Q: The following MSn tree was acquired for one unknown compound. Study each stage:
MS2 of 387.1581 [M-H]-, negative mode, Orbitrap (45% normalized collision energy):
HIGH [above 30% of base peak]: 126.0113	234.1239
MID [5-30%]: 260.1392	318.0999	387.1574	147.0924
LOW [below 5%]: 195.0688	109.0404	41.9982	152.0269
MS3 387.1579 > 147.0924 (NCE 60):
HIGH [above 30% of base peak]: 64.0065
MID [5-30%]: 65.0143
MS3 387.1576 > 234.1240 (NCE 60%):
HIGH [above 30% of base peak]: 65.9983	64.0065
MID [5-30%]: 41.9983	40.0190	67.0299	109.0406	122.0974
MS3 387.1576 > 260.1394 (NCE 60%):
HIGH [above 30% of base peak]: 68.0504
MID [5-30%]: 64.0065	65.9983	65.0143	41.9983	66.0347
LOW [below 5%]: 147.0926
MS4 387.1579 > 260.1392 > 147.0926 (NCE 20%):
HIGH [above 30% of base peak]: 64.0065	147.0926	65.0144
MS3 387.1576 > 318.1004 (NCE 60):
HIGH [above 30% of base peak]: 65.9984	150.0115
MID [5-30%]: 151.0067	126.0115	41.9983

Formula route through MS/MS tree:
C20H24ClN4O2- -(C11H13ClN2O2)-> C9H11N2-
C20H24ClN4O2- -(C8H8ClN)-> C12H16N3O2-
C20H24ClN4O2- -(C6H6ClN)-> C14H18N3O2- -(C5H7NO2)-> C9H11N2-
C20H24ClN4O2- -(C4H7N)-> C16H17ClN3O2-
- Determine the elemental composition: C20H25ClN4O2
- Chemical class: Piperazines
- Suggested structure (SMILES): O=c1cc(N2CCN(c3cccc(Cl)c3)CC2)[nH]c(=O)n1C1CCCCC1
